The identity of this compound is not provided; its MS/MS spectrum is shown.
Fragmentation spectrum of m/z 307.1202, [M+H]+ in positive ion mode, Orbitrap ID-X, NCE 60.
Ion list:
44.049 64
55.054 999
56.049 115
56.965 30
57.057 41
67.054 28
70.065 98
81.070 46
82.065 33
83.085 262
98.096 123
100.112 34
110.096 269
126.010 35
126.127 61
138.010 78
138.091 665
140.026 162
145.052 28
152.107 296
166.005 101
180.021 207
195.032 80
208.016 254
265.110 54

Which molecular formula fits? C16H19ClN2O2
Structure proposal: C1CCCCN(C2CC(=O)N(c3ccc(Cl)cc3)C2=O)C1
